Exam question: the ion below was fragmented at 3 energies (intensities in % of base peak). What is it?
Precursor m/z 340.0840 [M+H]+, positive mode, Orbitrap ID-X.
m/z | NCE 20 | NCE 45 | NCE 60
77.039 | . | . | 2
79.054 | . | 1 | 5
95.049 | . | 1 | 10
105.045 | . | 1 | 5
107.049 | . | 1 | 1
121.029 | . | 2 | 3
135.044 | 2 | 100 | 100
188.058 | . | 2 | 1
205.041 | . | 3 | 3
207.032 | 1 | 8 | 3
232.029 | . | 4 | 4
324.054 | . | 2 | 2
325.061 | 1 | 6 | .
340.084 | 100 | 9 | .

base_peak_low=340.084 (C18H15ClN3O2+); base_peak_high=135.044 (C8H7O2+)
FRAGMENTS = 135.044 C8H7O2+, 95.049 C6H7O+
FORMULA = C18H14ClN3O2
SMILES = COc1ccccc1C(=O)Nc1cnc(-c2ccc(Cl)cc2)nc1
